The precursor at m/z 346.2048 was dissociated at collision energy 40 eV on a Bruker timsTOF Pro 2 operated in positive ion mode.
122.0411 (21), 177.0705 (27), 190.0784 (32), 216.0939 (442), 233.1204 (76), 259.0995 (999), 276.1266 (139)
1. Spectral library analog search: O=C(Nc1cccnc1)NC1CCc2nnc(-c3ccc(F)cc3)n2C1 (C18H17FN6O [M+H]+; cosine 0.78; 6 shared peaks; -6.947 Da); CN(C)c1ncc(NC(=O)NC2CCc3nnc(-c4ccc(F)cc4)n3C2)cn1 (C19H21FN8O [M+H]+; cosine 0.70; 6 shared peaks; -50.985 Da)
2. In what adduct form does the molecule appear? [M+H]+
3. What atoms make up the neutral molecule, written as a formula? C18H24FN5O
4. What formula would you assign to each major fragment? 276.1266 C13H15FN5O+, 259.0995 C13H12FN4O+, 216.0939 C12H11FN3+
5. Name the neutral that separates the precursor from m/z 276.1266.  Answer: C5H10
6. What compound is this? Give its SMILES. CCC(C)(C)NC(=O)NC1CCc2nnc(-c3ccc(F)cc3)n2C1
